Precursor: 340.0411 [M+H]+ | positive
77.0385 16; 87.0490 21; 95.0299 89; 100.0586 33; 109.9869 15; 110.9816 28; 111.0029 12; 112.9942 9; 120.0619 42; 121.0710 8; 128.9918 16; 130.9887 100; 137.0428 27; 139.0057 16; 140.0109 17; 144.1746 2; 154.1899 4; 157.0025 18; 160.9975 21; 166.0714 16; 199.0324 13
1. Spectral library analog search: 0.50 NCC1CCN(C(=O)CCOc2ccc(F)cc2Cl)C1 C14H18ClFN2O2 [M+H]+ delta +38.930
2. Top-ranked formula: C15H14ClNO4S
3. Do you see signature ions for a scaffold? 77.0385 = phenyl
4. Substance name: 2-(N-methyl-2-chlorobenzenesulfonamido)-2-phenylacetic acid
5. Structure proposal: CN(C(C(=O)O)c1ccccc1)S(=O)(=O)c1ccccc1Cl
6. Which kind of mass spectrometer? Bruker timsTOF Pro 2
7. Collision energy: 60 eV
8. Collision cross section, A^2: 177.9
